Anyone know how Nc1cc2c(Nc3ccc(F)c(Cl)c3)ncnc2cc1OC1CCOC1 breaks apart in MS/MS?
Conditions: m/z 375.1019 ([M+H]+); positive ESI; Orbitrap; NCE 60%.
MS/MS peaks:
```
305.059|1.00 C17H10ClN4+
269.083|0.27
160.050|0.10 C8H6N3O+
270.090|0.08
135.055|0.07
288.033|0.05 C14H8ClFN3O+
277.065|0.04 C13H11ClFN4+
278.049|0.03
150.066|0.03
237.046|0.02
225.069|0.02
233.027|0.02
```
